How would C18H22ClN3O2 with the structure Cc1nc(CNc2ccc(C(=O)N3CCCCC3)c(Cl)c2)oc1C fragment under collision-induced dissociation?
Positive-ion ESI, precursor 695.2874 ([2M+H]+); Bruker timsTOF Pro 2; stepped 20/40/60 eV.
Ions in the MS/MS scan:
110.060 16 C6H8NO+
112.076 3 C6H10NO+
154.005 5 C7H5ClNO+
239.095 100 C12H16ClN2O+
348.148 97 C18H23ClN3O2+
